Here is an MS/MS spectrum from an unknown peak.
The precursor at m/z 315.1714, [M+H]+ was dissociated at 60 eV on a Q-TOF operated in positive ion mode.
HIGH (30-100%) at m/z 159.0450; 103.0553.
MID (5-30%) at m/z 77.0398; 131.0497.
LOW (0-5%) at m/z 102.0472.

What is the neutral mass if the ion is [M+H]+? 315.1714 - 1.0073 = 314.1641 Da.
Got 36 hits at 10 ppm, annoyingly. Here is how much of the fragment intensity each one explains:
C11H22N8OS +1.3 ppm, 100%
C18H22N2O3 +3.4 ppm, 100%
C13H20F2N6O -8.1 ppm, 100%
Result: C18H22N2O3 (+3.4 ppm, RDBE 9). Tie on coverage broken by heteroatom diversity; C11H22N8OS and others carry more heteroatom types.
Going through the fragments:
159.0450 C10H7O2+, loss of C8H16N2O
131.0497 C9H7O+, loss of C9H16N2O2
103.0553 C8H7+, loss of C10H16N2O3
77.0398 C6H5+, loss of C12H18N2O3; phenyl
Proposed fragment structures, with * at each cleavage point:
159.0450 *C(=O)c1c(C)oc2ccccc12
131.0497 *c1c(C)oc2ccccc12
Result: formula C18H22N2O3, SMILES Cc1oc2ccccc2c1C(=O)N1CCC(N2CCOCC2)C1
